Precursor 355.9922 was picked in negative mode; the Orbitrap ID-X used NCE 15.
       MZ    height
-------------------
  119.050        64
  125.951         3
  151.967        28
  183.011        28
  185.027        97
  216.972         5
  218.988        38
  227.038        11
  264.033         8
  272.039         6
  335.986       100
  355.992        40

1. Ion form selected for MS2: [M-H]-
2. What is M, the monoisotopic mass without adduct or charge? 357.0005
3. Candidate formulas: C14H4F5N3OS (-0.1 ppm), C12H14Cl2FNO4S (-2.8 ppm), C11H11ClF3N3OS2 (+3.0 ppm); 70 CHNOPSFCl formulas within 5 ppm
4. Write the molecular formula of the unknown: C12H14Cl2FNO4S
5. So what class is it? Benzenoids > Benzene and substituted derivatives > Benzenesulfonyl compounds
6. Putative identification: Florfenicol
7. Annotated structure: c1cc(S(C)(=O)=O)ccc1C(O)C(CF)NC(=O)C(Cl)Cl
